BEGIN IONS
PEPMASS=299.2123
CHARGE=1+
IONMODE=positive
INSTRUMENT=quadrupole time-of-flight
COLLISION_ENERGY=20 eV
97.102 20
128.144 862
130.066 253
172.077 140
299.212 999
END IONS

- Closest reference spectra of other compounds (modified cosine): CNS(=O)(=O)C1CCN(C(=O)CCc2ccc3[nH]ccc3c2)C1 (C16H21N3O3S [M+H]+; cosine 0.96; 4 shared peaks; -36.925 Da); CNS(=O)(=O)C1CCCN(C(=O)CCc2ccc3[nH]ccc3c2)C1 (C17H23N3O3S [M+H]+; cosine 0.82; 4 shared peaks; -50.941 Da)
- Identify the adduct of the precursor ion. [M+H]+
- Formulas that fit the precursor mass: C19H26N2O (+1.7 ppm), C9H27FN8S (-4.4 ppm), C14H26F4N2 (+6.1 ppm); 11 CHNOPSFCl formulas within 10 ppm
- Give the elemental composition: C19H26N2O
- Substance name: N-(cyclohexylmethyl)-3-(1H-indol-5-yl)-N-methylpropanamide
- Suggested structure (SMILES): CN(CC1CCCCC1)C(=O)CCc1ccc2[nH]ccc2c1
